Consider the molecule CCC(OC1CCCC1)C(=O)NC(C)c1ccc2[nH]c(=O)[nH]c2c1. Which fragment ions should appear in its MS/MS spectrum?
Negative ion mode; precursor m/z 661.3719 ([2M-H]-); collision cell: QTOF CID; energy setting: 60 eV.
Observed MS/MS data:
102.057 8
159.056 100
170.119 11
330.182 39
CCS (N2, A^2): 259.9
